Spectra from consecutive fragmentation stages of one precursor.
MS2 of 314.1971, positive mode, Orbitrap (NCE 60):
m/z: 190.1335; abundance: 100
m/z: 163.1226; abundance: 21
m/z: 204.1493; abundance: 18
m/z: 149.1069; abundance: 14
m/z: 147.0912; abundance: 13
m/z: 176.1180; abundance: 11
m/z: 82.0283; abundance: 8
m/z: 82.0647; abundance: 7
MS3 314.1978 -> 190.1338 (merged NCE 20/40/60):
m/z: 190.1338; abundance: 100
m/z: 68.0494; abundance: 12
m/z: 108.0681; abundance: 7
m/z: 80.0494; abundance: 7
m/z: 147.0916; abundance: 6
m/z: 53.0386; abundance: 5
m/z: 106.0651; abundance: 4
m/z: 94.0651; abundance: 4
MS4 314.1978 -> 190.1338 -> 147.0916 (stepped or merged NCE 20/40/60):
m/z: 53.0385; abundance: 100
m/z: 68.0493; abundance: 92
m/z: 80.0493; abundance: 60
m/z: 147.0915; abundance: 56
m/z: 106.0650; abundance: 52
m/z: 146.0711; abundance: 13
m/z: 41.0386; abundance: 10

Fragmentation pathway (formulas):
C17H24N5O+ -(C6H8N2O)-> C11H16N3+ -(C2H5N)-> C9H11N2+
ADDUCT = [M+H]+
FORMULA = C17H23N5O
SMILES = c1(C)nc(C2CC2)nc(N2CCN(Cc3cocn3)CC2)c1C
NAME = 2-cyclopropyl-4,5-dimethyl-6-{4-[(1,3-oxazol-4-yl)methyl]piperazin-1-yl}pyrimidine
